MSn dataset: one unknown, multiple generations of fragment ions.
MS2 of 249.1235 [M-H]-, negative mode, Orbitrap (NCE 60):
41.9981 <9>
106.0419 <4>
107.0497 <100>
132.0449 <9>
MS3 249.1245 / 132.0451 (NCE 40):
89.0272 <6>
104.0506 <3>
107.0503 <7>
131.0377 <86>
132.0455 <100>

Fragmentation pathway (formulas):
C13H17N2O3-, minus C5H11NO2 gives C8H6NO-
Neutral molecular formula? C13H18N2O3. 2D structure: Cc1cc(C(=O)NCCCCC(N)=O)ccc1O.
